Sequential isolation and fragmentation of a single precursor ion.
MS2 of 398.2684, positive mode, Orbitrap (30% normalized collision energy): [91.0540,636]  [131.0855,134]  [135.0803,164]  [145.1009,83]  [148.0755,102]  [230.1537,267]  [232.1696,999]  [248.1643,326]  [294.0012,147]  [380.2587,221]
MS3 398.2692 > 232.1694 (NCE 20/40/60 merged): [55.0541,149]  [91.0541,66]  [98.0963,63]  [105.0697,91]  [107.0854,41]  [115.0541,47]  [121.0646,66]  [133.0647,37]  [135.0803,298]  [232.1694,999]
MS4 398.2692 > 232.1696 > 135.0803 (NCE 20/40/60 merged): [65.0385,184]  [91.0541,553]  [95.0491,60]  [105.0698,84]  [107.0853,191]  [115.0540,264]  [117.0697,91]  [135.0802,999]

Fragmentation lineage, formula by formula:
C25H36NO3+ -(C10H14O2)-> C15H22NO+ -(C6H11N)-> C9H11O+
Fragmented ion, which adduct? [M+H-H2O]+. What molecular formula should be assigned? C25H37NO4. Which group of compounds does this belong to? Benzyl alcohols. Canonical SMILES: OCc1cc(C(O)CNCCCCCCOCCCCc2ccccc2)ccc1O. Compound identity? salmeterol.
